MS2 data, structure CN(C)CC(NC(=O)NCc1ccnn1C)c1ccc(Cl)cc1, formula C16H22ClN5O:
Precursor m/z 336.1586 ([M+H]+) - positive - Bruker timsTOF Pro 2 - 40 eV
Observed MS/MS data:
{"peaks": [[95.061,191],[138.067,28],[139.032,36],[146.097,93],[147.105,283],[154.043,27],[167.050,78],[182.074,999]]}
